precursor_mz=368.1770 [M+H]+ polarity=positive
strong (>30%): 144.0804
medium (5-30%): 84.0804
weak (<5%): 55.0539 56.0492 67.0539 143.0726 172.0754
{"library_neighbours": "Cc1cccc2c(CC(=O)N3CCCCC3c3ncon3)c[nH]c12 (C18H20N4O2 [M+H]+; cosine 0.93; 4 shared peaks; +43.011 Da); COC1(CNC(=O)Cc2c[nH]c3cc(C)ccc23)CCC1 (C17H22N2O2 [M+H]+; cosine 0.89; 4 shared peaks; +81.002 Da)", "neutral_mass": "367.1696", "candidate_formulas": "C21H22FN3O2 (+0.3 ppm), C16H25F4N3S (-2.2 ppm), C9H25F3N7O3P (-3.1 ppm), C13H29N5O3S2 (-4.0 ppm), C16H31ClNO4P (+4.9 ppm); 30 CHNOPSFCl formulas within 5 ppm", "formula": "C21H22FN3O2", "fragments": "144.0804 C10H10N+, 84.0804 C5H10N+, 56.0492 C3H6N+", "smiles": "Cn1cc(CC(=O)N2CCC(COc3ccc(F)cn3)C2)c2ccccc21", "name": "1-(3-{[(5-fluoropyridin-2-yl)oxy]methyl}pyrrolidin-1-yl)-2-(1-methyl-1H-indol-3-yl)ethan-1-one", "instrument": "Orbitrap ID-X", "collision_energy": "NCE 60"}
